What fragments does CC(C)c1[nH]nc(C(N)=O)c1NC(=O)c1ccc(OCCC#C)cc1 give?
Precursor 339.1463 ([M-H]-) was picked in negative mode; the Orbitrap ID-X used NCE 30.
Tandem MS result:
| m/z | rel. int. |
|---|---|
| 41.9981 | 74 |
| 93.0341 | 10 |
| 124.0875 | 32 |
| 149.0827 | 32 |
| 150.0667 | 11 |
| 193.0724 | 4 |
| 242.0930 | 4 |
| 243.1008 | 12 |
| 244.1086 | 100 |
| 296.1400 | 84 |
| 321.1352 | 74 |
| 339.1459 | 36 |
